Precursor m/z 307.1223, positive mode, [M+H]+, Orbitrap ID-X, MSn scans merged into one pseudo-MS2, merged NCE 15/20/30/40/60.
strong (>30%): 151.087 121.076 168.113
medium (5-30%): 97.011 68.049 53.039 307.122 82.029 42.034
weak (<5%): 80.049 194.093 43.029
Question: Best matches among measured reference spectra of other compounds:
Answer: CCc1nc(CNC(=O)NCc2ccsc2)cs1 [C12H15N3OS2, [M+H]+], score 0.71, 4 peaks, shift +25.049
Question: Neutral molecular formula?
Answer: C14H18N4O2S
Question: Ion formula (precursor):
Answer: C14H19N4O2S+
Question: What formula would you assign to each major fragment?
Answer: 194.093 C9H12N3O2+, 168.113 C8H14N3O+, 151.087 C8H11N2O+, 121.076 C7H9N2+, 97.011 C5H5S+, 43.029 CH3N2+, 42.034 C2H4N+
Question: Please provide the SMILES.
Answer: c12c(c(CNC(=O)NCc3cccs3)nn1C)COCC2
